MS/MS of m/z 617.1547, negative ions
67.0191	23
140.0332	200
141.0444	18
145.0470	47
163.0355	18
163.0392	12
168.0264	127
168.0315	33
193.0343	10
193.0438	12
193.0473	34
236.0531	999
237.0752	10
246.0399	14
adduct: [2M-H]-
formula: C15H13F2NO4
fragments: 236.0531 C12H8F2NO2-, 168.0264 C8H4F2NO-
groups: carboxylic acid; amide; benzene ring; furan; aryl fluoride
smiles: O=C(O)CCN(Cc1ccc(F)c(F)c1)C(=O)c1ccoc1
instrument: Bruker timsTOF Pro 2
collision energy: 60 eV
ccs: 239.0
